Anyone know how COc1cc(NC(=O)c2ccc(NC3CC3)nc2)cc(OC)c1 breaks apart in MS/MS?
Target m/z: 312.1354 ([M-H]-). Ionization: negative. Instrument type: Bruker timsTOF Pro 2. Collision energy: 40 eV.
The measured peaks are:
BIG PEAKS (above 30% of base peak): m/z 149.011, 164.035 [C8H6NO3-]
MID-SIZE PEAKS (5-30%): m/z 133.078 [C8H9N2-], 149.015, 254.093 [C14H12N3O2-], 282.092 [C15H12N3O3-], 296.106 [C16H14N3O3-]
SMALL PEAKS (below 5%): m/z 93.045 [C5H5N2-], 267.101, 280.075, 297.112 [C16H15N3O3-]
